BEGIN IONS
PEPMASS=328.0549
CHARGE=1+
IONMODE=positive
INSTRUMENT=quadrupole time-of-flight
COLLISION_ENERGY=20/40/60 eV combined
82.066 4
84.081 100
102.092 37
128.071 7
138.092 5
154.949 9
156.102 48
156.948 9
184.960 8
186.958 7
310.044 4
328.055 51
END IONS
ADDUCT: [M+H]+
FORMULA: C14H18BrNO3
SMILES: O=C(CCOc1cccc(Br)c1)N1CCCC(O)C1
